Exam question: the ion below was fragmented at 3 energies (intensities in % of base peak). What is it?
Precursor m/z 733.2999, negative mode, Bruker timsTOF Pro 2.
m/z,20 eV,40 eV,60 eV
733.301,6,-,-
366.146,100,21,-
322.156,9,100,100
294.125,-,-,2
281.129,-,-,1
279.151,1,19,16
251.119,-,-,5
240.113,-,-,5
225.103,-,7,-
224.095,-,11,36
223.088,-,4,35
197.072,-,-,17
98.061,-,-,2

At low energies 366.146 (C20H20N3O4-) dominates the spectrum; 322.156 (C19H20N3O2-) does so at high energies.
1. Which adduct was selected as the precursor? [2M-H]-
2. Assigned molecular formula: C20H21N3O4
3. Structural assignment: CC(NC(=O)C1(C(=O)O)CCC1)c1ccc(NC(=O)c2ccncc2)cc1
